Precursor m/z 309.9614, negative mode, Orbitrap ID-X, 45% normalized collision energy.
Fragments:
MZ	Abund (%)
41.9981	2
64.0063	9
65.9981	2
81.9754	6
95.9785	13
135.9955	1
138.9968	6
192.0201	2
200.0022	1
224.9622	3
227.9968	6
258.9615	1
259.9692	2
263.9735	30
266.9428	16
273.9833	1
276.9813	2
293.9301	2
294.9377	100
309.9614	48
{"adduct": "[M-H]-", "precursor_ion": "C12H6Cl2N3OS-", "neutral_losses": "CH3 (a methyl radical) to 294.9377", "formula": "C12H7Cl2N3OS", "rdbe": "10", "groups": "nitrile; thioether; benzene ring; pyrimidine; aryl chloride", "smiles": "CSc1nc(-c2ccc(Cl)cc2Cl)[nH]c(=O)c1C#N"}
